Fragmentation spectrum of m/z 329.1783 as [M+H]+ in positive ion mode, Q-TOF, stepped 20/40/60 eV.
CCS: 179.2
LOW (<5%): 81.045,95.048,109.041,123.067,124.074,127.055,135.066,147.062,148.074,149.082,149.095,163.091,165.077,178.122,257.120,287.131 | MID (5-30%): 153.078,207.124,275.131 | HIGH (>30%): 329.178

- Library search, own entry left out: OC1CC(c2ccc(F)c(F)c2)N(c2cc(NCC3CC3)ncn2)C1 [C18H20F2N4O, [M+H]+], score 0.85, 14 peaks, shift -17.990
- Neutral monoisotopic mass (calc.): 328.1699
- Neutral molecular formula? C18H21FN4O
- Elemental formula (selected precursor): C18H22FN4O+
- Notes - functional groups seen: alcohol; benzene ring; pyrrolidine; pyrimidine; aryl fluoride
- What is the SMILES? OC1CC(c2cccc(F)c2)N(c2cc(NCC3CC3)ncn2)C1
